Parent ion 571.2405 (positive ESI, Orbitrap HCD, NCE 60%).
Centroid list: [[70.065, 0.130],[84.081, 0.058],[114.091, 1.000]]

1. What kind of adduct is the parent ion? [M+H]+
2. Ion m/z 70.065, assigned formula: C4H8N+
3. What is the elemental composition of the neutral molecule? C29H30N8O5
4. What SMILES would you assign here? CCn1c(-c2nonc2N)nc2cnc(Oc3cccc(NC(=O)c4ccc(OCCN5CCOCC5)cc4)c3)cc21
